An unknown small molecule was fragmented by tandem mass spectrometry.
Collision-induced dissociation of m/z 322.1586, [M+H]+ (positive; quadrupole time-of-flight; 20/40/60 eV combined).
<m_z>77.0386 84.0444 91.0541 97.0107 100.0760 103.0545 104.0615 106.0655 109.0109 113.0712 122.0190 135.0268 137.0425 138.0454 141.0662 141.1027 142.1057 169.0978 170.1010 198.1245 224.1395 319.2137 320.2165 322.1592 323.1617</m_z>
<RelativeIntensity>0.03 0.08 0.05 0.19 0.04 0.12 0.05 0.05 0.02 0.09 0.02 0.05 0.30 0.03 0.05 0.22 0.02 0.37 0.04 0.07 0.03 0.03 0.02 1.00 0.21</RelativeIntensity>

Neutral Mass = 321.1511
Precursor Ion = C16H24N3O2S+
Fragments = 198.1245 C9H16N3O2+, 169.0978 C8H13N2O2+, 141.1027 C7H13N2O+, 137.0425 C8H9S+, 113.0712 C5H9N2O+, 106.0655 C7H8N+, 97.0107 C5H5S+, 84.0444 C4H6NO+
Formula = C16H23N3O2S
Rdbe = 7
Groups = imide; tertiary amine; urea; pyrrolidine; thiophene
Smiles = CC1(C)NC(=O)N(CCCN2CCCC2c2ccsc2)C1=O
Name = 5,5-dimethyl-3-{3-[2-(thiophen-3-yl)pyrrolidin-1-yl]propyl}imidazolidine-2,4-dione
